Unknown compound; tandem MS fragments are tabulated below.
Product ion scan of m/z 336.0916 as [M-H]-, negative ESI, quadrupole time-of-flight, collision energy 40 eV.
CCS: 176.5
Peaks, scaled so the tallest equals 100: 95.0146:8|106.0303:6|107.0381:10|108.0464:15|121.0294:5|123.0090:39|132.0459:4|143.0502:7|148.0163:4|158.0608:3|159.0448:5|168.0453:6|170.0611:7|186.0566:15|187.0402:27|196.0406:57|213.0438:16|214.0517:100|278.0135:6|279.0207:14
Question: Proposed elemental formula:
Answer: C16H19NO5S
Question: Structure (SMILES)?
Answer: CCOc1ccc(OCC)c(S(=O)(=O)Nc2cccc(O)c2)c1
Question: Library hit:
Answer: 2,5-diethoxy-N-(3-hydroxyphenyl)benzene-1-sulfonamide
